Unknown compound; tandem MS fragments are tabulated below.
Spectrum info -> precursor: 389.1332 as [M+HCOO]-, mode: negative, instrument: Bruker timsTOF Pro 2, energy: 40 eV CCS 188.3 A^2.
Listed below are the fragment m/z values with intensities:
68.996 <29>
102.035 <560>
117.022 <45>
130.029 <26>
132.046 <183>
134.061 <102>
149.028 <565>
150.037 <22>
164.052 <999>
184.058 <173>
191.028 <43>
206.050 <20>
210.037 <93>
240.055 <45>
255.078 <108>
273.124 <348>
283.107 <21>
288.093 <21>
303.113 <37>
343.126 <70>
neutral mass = 344.1348
precursor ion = C17H20F3N2O5-
formula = C16H19F3N2O3
rdbe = 7
groups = methoxy, urea, benzene ring, trifluoromethyl
smiles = COc1ccc(C(NC(=O)NC2CC3CCC2O3)C(F)(F)F)cc1
